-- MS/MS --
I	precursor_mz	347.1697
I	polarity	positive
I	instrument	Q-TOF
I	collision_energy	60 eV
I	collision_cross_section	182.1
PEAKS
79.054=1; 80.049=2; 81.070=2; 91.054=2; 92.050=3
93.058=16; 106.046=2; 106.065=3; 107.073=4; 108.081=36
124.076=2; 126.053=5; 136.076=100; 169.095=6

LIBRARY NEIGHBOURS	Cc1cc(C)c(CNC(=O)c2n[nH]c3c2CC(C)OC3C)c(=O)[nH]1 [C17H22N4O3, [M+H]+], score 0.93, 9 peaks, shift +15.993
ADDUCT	[M+H]+
FORMULA	C15H21F3N4O2
GROUPS	tertiary amine, urea, pyridine, piperazine, trifluoromethyl
SMILES	Cc1cc(C)c(CNC(=O)N2CCN(CC(F)(F)F)CC2)c(=O)[nH]1
